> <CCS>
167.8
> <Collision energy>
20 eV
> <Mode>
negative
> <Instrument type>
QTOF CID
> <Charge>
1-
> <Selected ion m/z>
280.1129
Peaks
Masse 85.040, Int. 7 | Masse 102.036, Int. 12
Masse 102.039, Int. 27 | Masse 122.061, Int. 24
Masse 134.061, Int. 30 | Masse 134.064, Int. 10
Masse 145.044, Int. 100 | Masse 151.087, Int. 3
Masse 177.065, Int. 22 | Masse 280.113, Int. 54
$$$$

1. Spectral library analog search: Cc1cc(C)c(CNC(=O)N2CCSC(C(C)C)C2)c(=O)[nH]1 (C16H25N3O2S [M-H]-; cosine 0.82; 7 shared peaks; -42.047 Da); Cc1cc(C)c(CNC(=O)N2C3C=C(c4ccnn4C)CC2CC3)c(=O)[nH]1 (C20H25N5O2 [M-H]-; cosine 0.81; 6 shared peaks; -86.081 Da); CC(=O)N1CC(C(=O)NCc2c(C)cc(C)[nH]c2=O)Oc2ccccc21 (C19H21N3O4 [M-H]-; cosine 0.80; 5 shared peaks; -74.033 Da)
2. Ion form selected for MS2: [M-H]-
3. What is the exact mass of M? 281.1198
4. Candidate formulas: C13H16F5N (-0.4 ppm), C13H19N3O2S (+1.3 ppm), C12H21ClFNO3 (+2.8 ppm), C9H19N3O7 (-7.6 ppm), C15H17F2NO2 (-9.1 ppm); 21 CHNOPSFCl formulas within 10 ppm
5. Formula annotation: C13H19N3O2S
6. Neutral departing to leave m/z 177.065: C4H9NS
7. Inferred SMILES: Cc1cc(C)c(CNC(=O)N2CCSCC2)c(=O)[nH]1
8. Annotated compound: N-[(4,6-dimethyl-2-oxo-1,2-dihydropyridin-3-yl)methyl]thiomorpholine-4-carboxamide
